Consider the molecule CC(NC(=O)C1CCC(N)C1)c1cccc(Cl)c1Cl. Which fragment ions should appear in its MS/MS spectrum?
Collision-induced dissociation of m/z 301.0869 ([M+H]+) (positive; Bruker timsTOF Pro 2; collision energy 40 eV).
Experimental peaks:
69.071 | 0.03 "C5H9+"
84.082 | 0.06 "C5H10N+"
101.040 | 0.03 "C8H5+"
102.047 | 0.08 "C8H6+"
112.077 | 0.33 "C6H10NO+"
137.016 | 0.31 "C8H6Cl+"
172.993 | 1.00 "C8H7Cl2+"
